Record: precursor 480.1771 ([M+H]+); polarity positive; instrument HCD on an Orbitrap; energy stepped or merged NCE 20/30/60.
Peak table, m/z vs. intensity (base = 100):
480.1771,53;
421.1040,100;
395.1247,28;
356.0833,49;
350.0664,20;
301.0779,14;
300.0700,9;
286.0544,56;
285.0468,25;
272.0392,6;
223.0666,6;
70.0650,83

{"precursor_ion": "C23H26ClF3N5O+", "formula": "C23H25ClF3N5O", "rdbe": "12", "smiles": "CC(C)NC(=O)N1CCC(N=C2Nc3cc(F)ccc3N(CC(F)F)c3ccc(Cl)cc32)C1", "name": "NVS-PAK1-1"}
